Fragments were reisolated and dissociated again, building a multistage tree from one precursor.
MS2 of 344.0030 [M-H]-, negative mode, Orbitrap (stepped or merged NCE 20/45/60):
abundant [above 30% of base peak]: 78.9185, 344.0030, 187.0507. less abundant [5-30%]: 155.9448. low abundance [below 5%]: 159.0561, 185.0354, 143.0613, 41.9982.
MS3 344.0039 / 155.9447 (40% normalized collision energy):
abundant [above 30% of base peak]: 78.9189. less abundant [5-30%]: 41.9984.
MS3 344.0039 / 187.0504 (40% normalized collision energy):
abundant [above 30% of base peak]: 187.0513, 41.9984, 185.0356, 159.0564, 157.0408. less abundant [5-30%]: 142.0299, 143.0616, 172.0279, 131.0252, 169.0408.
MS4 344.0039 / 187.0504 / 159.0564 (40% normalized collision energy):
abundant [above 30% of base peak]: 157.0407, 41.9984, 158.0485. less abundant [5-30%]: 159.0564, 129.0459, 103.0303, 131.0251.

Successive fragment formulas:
C15H11BrN3O2-, minus C10H8N2O2 gives C5H3BrN-
C15H11BrN3O2-, minus C5H4BrN gives C10H7N2O2-, minus CO gives C9H7N2O-
1. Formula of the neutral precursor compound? C15H12BrN3O2
2. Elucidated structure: O=C1CCc2cc(NC(=O)c3cncc(Br)c3)ccc2N1
3. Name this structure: 5-BROMO-N-(2-OXO-1,2,3,4-TETRAHYDROQUINOLIN-6-YL)PYRIDINE-3-CARBOXAMIDE
